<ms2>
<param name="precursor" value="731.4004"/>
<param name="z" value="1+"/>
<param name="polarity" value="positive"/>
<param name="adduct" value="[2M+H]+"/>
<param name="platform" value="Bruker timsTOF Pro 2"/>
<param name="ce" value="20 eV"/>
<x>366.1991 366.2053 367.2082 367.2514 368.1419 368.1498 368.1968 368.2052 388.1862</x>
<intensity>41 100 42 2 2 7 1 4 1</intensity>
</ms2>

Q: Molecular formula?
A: C19H23N7O
Q: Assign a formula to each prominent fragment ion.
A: 366.2053 C19H24N7O+
